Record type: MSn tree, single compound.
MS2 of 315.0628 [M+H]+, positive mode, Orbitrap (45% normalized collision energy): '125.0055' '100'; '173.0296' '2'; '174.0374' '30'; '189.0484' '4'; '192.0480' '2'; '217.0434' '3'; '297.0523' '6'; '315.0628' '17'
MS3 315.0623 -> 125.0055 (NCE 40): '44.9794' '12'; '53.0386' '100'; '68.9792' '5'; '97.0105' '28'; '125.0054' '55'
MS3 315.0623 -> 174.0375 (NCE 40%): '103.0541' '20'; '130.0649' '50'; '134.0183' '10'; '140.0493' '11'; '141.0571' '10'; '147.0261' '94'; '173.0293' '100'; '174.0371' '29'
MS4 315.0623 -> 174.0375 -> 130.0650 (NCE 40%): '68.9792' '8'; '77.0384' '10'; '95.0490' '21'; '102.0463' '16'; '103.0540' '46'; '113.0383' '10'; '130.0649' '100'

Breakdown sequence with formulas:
C16H15N2OS2+ -(C10H10N2S)-> C6H5OS+
C16H15N2OS2+ -(C6H7NOS)-> C10H8NS+ -(CS)-> C9H8N+
- Deduce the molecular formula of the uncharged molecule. C16H14N2OS2
- Structure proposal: C(=O)(NCc1cncc(-c2cccs2)c1)c1ccc(C)s1
